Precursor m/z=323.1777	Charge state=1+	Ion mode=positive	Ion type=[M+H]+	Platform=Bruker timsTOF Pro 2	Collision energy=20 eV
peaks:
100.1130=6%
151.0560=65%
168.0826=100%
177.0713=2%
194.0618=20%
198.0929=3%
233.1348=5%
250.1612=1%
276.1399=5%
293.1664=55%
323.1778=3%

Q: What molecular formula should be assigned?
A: C17H23FN2O3
Q: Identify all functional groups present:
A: urea; benzene ring; aryl fluoride
Q: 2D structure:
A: C=CCC(CC)NC(=O)NCCc1cc(F)cc2c1OCOC2
